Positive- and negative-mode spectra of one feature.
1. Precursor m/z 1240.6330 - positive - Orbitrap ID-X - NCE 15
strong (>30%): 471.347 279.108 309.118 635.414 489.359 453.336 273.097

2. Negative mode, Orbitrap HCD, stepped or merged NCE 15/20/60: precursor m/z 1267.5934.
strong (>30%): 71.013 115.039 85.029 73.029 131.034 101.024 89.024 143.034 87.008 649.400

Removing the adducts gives 1222.5992 from 1240.6330 as [M+NH4]+; 1222.5952 from 1267.5934 as [M+HCOO]-.
- Molecular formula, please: C58H94O27
- Assigned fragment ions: from the [M+NH4]+ precursor, 635.414 C36H59O9+, 309.118 C12H21O9+, 279.108 C11H19O8+, 273.097 C12H17O7+
- Natural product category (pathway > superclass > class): Terpenoids / Triterpenoids
- What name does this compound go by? Polygalasaponin V
- Which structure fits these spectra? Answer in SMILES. CC1OC(OC2C(OC(=O)C34CCC(C)(C)CC3C3=CCC5C6(C)CC(O)C(OC7OC(CO)C(O)C(O)C7O)C(C)(CO)C6CCC5(C)C3(C)CC4)OC(CO)C(O)C2O)C(O)C(OC2OCC(O)(CO)C2O)C1OC1OCC(O)C(O)C1O
- State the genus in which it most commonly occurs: Polygala
